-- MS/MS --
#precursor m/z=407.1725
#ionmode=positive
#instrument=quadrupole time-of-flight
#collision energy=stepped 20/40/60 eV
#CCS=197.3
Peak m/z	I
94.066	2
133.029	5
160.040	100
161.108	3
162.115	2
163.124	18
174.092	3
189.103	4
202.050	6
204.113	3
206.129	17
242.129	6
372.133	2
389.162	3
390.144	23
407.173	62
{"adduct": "[M+H]+", "formula": "C22H22N4O4", "smiles": "NC(=O)c1ccc(N2CCCC2)c(NC(=O)CCN2C(=O)c3ccccc3C2=O)c1", "name": "3-[3-(1,3-dioxo-2,3-dihydro-1H-isoindol-2-yl)propanamido]-4-(pyrrolidin-1-yl)benzamide"}
